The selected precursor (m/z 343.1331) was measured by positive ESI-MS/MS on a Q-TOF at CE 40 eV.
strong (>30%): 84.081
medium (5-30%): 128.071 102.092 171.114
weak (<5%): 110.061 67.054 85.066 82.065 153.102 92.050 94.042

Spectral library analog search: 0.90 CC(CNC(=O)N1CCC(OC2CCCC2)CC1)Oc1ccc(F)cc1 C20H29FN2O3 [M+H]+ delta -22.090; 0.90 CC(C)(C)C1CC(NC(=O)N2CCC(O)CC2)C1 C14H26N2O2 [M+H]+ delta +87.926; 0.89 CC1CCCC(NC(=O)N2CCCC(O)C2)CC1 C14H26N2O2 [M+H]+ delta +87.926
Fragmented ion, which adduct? [M+H]+
Candidate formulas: C14H28FO2PS2 (+1.7 ppm), C15H22N2O5S (+2.6 ppm), C18H18F4O2 (+4.5 ppm), C18H27ClS2 (+4.5 ppm), C8H14F4N10O (-8.8 ppm); 74 CHNOPSFCl formulas within 10 ppm
Formula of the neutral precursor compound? C15H22N2O5S
Elemental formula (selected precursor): C15H23N2O5S+
Annotate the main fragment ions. 171.114 C8H15N2O2+, 128.071 C6H10NO2+, 110.061 C6H8NO+, 102.092 C5H12NO+, 84.081 C5H10N+
Report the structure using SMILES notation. O=C(NCCOc1ccc(S(C)(=O)=O)cc1)N1CCCC(O)C1
